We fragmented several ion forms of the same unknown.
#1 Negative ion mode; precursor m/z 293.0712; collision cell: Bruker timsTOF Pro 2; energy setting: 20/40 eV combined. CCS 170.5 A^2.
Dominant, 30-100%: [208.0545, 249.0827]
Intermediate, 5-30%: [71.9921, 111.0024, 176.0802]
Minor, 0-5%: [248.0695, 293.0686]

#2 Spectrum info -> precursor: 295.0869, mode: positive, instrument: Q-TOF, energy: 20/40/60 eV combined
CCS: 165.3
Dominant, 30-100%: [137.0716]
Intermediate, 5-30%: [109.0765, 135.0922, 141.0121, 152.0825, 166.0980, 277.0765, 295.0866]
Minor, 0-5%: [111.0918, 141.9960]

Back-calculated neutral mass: 294.0785 from 293.0712 as [M-H]-; 294.0796 from 295.0869 as [M+H]+.
Question: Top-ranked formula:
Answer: C12H14N4O3S
Question: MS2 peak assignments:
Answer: from the [M+H]+ precursor, 277.0765 C12H13N4O2S+; 166.0980 C8H12N3O+; 141.0121 C5H5N2OS+; 137.0716 C7H9N2O+; 109.0765 C6H9N2+
Question: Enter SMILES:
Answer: CCc1cc(C(=O)NCc2nc(C(=O)O)cs2)n(C)n1
Question: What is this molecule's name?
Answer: 2-{[(3-ethyl-1-methyl-1H-pyrazol-5-yl)formamido]methyl}-1,3-thiazole-4-carboxylic acid
